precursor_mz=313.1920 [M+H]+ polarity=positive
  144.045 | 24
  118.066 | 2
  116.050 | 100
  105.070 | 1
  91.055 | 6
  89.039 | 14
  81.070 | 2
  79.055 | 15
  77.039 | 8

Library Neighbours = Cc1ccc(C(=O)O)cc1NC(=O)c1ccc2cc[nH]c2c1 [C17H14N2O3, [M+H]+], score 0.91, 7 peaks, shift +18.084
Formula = C19H24N2O2
Precursor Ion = C19H25N2O2+
Diagnostic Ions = 77.039 = phenyl
Groups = amide, benzene ring, indole
Name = N-{3-ethoxyspiro[3.4]octan-1-yl}-1H-indole-6-carboxamide
Smiles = CCOC1CC(NC(=O)c2ccc3cc[nH]c3c2)C12CCCC2
Instrument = Bruker timsTOF Pro 2
Collision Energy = 60 eV
Ccs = 180.9
